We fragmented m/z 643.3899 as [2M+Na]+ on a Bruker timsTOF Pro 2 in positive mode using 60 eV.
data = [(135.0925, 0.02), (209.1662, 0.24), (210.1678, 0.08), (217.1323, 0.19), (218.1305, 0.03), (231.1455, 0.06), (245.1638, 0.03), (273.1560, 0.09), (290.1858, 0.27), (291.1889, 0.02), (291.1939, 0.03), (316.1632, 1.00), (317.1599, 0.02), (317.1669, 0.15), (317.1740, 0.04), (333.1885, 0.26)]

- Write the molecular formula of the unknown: C15H26N4O3
- What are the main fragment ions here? 316.1632 C15H23N3NaO3+; 218.1305 C12H16N3O+; 217.1323 C13H17N2O+; 209.1662 C12H21N2O+
- Resolved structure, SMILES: NC(=O)NC(=O)CCN1CCN(C(=O)CC2CCCC2)CC1
